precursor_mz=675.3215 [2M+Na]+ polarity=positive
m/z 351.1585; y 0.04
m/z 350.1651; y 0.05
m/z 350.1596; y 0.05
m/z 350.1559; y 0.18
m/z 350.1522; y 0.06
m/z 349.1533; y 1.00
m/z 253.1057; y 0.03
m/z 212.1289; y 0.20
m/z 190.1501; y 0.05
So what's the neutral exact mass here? 326.1664
Q: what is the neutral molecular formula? C16H26N2O3S
Annotated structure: COC(C)CS(=O)(=O)Nc1cccc(N2CCCCCC2)c1
Best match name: N-[3-(azepan-1-yl)phenyl]-2-methoxypropane-1-sulfonamide
Instrument: Bruker timsTOF Pro 2
Collision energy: 60 eV
Collision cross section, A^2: 261.9
